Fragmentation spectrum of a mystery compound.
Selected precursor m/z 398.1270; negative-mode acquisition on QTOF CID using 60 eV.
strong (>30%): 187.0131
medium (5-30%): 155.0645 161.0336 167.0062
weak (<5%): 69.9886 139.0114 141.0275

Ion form [M-H]-; neutral M computed as 398.1270 + 1.0073 = 399.1343.
Accurate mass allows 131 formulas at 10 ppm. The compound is C17H20F3N5OS (+0.5 ppm, 9 rings plus double bonds).
Which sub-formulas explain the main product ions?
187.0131 C7H2F3N2O-, loss of C10H17N3S
167.0062 C7HF2N2O-, loss of C10H18FN3S
161.0336 C6H4F3N2-, loss of C11H15N3OS
155.0645 C7H11N2S-, loss of C10H8F3N3O
141.0275 C6H3F2N2-, loss of C11H16FN3OS
139.0114 C6HF2N2-, loss of C11H18FN3OS
Proposed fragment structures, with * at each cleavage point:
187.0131 *C(=O)Nc1ccc(C(F)(F)F)nc1
161.0336 *Nc1ccc(C(F)(F)F)nc1
The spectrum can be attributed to 4-[(2-ethyl-1,3-thiazol-4-yl)methyl]-N-[6-(trifluoromethyl)pyridin-3-yl]piperazine-1-carboxamide, C17H20F3N5OS, c1(CC)nc(CN2CCN(C(=O)Nc3ccc(C(F)(F)F)nc3)CC2)cs1.
